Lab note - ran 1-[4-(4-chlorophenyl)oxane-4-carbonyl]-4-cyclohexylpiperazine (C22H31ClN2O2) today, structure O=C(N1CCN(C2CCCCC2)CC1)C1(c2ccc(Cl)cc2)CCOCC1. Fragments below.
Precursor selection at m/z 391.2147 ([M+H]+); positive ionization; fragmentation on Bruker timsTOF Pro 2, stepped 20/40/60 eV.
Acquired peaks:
peak_mz 391.2157 y 100 annotation C22H32ClN2O2+
peak_mz 125.0157 y 40 annotation C7H6Cl+
peak_mz 195.0578 y 38 annotation C11H12ClO+
peak_mz 165.0471 y 27 annotation C10H10Cl+
peak_mz 137.0157 y 19 annotation C8H6Cl+
peak_mz 139.0312 y 17 annotation C8H8Cl+
peak_mz 130.0780 y 16 annotation C10H10+
peak_mz 151.0314 y 14 annotation C9H8Cl+
peak_mz 177.0473 y 9 annotation C11H10Cl+
peak_mz 129.0702 y 9 annotation C10H9+
peak_mz 142.0781 y 8 annotation C11H10+
peak_mz 167.0264 y 6 annotation C9H8ClO+
peak_mz 169.1704 y 6 annotation C10H21N2+
peak_mz 103.0546 y 5 annotation C8H7+
peak_mz 115.0546 y 4 annotation C9H7+
Collision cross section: 193.3
